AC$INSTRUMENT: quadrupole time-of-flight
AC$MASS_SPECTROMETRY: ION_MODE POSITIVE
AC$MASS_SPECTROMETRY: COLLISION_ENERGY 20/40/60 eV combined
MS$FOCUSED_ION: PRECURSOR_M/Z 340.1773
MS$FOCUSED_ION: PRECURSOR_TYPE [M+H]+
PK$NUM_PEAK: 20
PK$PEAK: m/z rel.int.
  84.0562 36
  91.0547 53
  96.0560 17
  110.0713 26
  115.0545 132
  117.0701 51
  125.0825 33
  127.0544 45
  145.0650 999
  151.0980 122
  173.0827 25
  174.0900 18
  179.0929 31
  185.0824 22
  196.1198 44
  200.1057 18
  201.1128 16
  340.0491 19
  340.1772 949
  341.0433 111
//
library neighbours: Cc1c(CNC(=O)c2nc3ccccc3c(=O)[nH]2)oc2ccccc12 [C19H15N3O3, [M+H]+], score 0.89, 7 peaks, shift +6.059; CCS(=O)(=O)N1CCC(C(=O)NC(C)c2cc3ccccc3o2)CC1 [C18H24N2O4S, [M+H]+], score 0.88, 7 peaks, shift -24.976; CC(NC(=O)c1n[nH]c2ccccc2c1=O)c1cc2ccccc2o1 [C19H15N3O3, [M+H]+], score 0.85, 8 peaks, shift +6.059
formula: C18H21N5O2
groups: amide, tertiary amine, benzene ring, furan
name: 3,7-dimethyl-N-[(3-methyl-1-benzofuran-2-yl)methyl]-5H,6H,7H,8H-[1,2,4]triazolo[4,3-a]pyrazine-6-carboxamide
smiles: Cc1c(CNC(=O)C2Cn3c(C)nnc3CN2C)oc2ccccc12
